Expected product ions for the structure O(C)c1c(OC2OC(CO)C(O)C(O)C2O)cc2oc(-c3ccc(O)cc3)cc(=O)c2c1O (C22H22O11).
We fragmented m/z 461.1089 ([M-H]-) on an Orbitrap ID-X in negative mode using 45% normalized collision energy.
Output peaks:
255.029, int 3 C14H7O5-; 269.044, int 5 C15H9O5-; 283.023, int 100 C15H7O6-; 284.031, int 11 C15H8O6-; 285.039, int 8 C15H9O6-; 297.039, int 19 C16H9O6-; 298.047, int 6 C16H10O6-; 299.055, int 3 C16H11O6-; 461.108, int 2 C22H21O11-
